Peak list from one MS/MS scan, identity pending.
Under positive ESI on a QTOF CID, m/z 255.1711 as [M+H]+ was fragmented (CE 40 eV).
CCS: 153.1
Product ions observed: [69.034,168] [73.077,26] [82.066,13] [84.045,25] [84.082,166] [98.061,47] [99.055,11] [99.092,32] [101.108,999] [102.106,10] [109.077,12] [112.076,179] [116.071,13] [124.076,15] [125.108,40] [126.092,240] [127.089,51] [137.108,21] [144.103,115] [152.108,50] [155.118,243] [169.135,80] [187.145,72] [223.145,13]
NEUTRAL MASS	254.1630
PRECURSOR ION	C13H23N2O3+
FRAGMENTS	155.118 C8H15N2O+; 126.092 C7H12NO+; 101.108 C5H13N2+
FORMULA	C13H22N2O3
RDBE	4
GROUPS	amide, methoxy
SMILES	COCCC(=O)N1CCCN(C(=O)C2CC2)CC1
